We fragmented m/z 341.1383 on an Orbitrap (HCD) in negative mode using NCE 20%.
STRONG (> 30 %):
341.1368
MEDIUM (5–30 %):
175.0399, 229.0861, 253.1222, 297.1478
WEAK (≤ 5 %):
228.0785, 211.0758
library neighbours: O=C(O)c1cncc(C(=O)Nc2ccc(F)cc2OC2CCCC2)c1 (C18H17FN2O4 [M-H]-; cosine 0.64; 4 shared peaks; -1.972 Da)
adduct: [M-H]-
neutral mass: 342.1467
formula: C20H22O5
precursor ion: C20H21O5-
smiles: C=CC(C)(CC1CC(C)C(=O)O1)c1c(O)c2c(C)cccc2oc1=O
